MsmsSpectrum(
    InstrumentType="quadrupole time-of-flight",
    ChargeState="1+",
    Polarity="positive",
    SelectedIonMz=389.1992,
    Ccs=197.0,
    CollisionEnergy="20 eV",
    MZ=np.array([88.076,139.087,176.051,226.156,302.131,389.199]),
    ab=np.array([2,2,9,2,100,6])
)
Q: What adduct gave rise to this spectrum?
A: [M+H]+
Q: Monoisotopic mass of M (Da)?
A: 388.1911
Q: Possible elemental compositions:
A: C17H34F2O3S2 (+0.5 ppm), C20H25FN4O3 (+2.2 ppm), C14H34Cl2N6S (-6.0 ppm), C18H24F4N4O (+8.5 ppm); 88 CHNOPSFCl formulas within 10 ppm
Q: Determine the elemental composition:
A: C20H25FN4O3
Q: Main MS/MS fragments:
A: 302.131 C16H17FN3O2+, 176.051 C10H7FNO+
Q: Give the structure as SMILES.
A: O1CCN(C(=O)NC2CCN(Cc3ncc(-c4cccc(F)c4)o3)CC2)CC1
